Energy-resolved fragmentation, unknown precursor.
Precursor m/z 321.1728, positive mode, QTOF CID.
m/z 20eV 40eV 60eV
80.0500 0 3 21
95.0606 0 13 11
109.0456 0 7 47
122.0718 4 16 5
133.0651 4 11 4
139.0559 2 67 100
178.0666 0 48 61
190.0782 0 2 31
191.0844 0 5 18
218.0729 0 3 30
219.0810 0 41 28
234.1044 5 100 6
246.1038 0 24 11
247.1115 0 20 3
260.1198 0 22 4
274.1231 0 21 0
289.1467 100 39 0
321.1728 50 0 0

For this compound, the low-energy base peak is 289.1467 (C15H18FN4O+) and the high-energy base peak is 139.0559 (C8H8FO+).
Which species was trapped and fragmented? [M+H]+
Assign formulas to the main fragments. 289.1467 C15H18FN4O+; 260.1198 C14H15FN3O+; 246.1038 C13H13FN3O+; 178.0666 C10H9FNO+; 139.0559 C8H8FO+; 133.0651 C9H9O+; 122.0718 C6H8N3+; 109.0456 C7H6F+
Predicted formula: C16H21FN4O2
Top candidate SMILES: COCc1nc2n(n1)CC(NCc1cccc(OC)c1F)CC2
Annotated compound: N-[(2-fluoro-3-methoxyphenyl)methyl]-2-(methoxymethyl)-5H,6H,7H,8H-[1,2,4]triazolo[1,5-a]pyridin-6-amine
